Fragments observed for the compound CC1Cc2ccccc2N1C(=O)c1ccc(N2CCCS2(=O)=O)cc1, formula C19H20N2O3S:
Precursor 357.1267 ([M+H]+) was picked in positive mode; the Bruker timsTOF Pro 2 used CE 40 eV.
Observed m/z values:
| 224.0381 | 1000 | = C10H10NO3S+
| 132.0449 | 186 | = C8H6NO+
| 226.0351 | 46 |
| 160.0759 | 27 | = C10H10NO+
CCS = 187.3
